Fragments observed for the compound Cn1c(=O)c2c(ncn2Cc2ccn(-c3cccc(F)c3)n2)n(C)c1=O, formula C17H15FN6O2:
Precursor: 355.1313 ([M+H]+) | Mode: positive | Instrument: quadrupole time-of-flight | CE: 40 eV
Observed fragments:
175.0672 1.00 C10H8FN2+
148.0561 0.09
135.0481 0.08
134.0404 0.07
Ion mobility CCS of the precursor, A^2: 186.6
